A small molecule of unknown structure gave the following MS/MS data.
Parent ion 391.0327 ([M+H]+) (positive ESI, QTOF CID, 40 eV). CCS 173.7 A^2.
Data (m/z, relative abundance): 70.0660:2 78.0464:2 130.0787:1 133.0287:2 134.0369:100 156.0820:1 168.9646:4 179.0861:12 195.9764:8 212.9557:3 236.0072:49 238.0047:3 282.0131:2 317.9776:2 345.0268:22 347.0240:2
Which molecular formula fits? C14H19BrN2O4S
Structure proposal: CCNS(=O)(=O)C1CCN(C(C(=O)O)c2ccccc2Br)C1
